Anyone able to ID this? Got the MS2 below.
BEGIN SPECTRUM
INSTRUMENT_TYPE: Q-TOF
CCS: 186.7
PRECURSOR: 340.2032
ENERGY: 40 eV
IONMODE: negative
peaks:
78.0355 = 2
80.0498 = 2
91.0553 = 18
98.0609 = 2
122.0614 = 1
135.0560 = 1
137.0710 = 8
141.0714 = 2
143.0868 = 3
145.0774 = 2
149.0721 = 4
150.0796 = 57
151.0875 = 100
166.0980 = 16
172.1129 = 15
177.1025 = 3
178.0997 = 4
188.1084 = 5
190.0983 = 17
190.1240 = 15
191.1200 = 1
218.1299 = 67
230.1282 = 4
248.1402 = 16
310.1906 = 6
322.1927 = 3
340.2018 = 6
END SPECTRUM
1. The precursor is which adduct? [M-H]-
2. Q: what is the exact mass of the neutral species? 341.2103
3. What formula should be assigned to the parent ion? C20H26N3O2-
4. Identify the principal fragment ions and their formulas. 248.1402 C13H18N3O2-; 218.1299 C12H16N3O-; 190.1240 C12H16NO-; 190.0983 C10H12N3O-; 166.0980 C8H12N3O-; 151.0875 C8H11N2O-; 150.0796 C8H10N2O-; 91.0553 C7H7-
5. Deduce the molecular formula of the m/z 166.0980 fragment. C8H12N3O-
6. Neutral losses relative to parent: C7H8 (toluene) to 248.1402
7. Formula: C20H27N3O2
8. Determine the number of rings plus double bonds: 9
9. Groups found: amide, alcohol, tertiary amine, benzene ring, pyrrolidine
10. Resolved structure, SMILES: CN(C)C(=O)c1ccc(CN2CCCC2(CO)Cc2ccccc2)[nH]1
11. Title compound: 5-{[2-benzyl-2-(hydroxymethyl)pyrrolidin-1-yl]methyl}-N,N-dimethyl-1H-pyrrole-2-carboxamide
